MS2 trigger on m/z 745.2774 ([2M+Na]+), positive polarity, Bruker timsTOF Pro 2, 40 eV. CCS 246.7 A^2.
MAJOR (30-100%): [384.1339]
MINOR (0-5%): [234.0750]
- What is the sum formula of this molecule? C18H20FN3O4
